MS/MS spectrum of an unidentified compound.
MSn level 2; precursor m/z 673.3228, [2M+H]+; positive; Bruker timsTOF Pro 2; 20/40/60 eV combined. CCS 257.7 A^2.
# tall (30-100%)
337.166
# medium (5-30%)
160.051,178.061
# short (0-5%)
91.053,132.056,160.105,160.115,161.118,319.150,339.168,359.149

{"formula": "C19H20N4O2", "groups": "amide; alcohol; benzene ring; pyridine; pyrrolidine; imidazole", "smiles": "Cc1nc2c(C(=O)N3CCC(CO)(c4ccccc4)C3)ccnc2[nH]1", "name": "(1-{2-methyl-3H-imidazo[4,5-b]pyridine-7-carbonyl}-3-phenylpyrrolidin-3-yl)methanol"}
